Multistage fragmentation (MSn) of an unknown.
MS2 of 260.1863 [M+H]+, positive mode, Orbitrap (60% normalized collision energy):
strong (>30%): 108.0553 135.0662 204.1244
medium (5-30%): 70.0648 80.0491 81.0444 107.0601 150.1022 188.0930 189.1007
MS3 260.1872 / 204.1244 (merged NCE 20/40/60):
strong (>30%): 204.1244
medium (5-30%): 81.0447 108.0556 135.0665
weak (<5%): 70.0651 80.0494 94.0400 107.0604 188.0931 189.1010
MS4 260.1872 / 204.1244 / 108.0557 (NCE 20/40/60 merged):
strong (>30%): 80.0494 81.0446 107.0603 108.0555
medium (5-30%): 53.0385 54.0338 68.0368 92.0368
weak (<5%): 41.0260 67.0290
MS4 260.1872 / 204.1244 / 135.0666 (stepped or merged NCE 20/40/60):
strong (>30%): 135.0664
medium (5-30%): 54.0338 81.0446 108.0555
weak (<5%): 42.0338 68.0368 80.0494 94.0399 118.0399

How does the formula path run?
C14H22N5+, minus C4H8 gives C10H14N5+
Formula	C14H21N5
Smiles	CC(C)c1nccc(Nc2cnn(C(C)(C)C)c2)n1
